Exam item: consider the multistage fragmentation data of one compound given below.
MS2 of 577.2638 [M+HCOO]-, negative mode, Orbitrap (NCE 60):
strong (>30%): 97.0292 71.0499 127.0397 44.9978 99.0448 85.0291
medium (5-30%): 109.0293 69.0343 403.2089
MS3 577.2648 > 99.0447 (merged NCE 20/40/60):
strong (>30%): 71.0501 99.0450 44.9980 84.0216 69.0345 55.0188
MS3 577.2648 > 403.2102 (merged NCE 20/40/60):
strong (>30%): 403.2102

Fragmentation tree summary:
C30H41O11- -(C25H34O9)-> C5H7O2-
C30H41O11- -(C7H10O5)-> C23H31O6-
Question: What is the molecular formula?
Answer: C29H40O9
Question: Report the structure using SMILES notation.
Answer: CC1CC(O)C2(O)OC3CC4(C=O)C(CCC5C4CCC4(C)C(C6=CC(=O)OC6)CCC54O)CC3OC2O1
Question: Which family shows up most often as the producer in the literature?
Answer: Apocynaceae
